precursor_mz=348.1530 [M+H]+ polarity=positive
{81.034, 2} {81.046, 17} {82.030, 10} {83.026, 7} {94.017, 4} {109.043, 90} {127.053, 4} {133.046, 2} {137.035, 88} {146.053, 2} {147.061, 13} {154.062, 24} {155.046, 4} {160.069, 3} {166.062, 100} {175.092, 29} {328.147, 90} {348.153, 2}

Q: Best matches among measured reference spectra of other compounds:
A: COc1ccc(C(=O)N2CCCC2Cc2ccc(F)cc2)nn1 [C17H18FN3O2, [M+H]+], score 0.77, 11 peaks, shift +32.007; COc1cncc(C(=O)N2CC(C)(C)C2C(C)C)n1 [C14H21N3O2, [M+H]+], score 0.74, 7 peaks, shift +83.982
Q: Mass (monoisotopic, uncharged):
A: 347.1445
Q: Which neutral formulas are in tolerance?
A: C9H21F3N7O2P (+3.1 ppm), C18H19F2N3O2 (+3.4 ppm), C8H26ClN9S2 (+4.6 ppm); 61 CHNOPSFCl formulas within 10 ppm
Q: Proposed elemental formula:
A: C18H19F2N3O2
Q: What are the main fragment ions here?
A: 328.147 C18H19FN3O2+, 166.062 C7H8N3O2+, 154.062 C6H8N3O2+, 147.061 C10H8F+, 137.035 C6H5N2O2+
Q: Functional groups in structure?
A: amide; methoxy; benzene ring; piperidine; aryl fluoride
Q: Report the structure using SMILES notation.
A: COc1ccc(C(=O)N2CCC(C(F)c3ccccc3F)CC2)nn1
Q: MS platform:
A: Bruker timsTOF Pro 2
Q: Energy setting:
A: 20/40/60 eV combined
Q: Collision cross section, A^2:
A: 184.3
